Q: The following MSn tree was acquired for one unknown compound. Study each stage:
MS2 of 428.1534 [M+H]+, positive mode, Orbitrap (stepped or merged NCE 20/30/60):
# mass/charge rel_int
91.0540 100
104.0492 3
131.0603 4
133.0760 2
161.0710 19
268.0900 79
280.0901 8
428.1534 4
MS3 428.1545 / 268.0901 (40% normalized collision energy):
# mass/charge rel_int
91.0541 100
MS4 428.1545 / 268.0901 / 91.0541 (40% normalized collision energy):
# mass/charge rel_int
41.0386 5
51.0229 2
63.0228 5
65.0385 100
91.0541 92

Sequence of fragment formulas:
C24H22N5OS+, minus C9H8N2O gives C15H14N3S+, minus C8H7N3S gives C7H7+
{"formula": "C24H21N5OS", "smiles": "C(#N)c1c(C)c(CSc2nnc(-c3ccccc3)n2Cc2ccccc2)c(C)[nH]c1=O"}
